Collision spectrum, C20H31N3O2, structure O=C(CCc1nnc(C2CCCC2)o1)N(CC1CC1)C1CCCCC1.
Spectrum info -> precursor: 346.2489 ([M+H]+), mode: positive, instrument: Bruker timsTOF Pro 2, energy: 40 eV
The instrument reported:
346.2494 <65>
292.2022 <62>
264.1715 <67>
246.1603 <21>
219.1500 <47>
210.1244 <132>
193.0980 <999>
192.1137 <190>
165.1033 <53>
125.0349 <51>
114.0665 <60>
100.0395 <198>
94.0651 <65>
83.0854 <28>
82.0289 <20>
72.0446 <37>
69.0700 <27>
67.0546 <23>
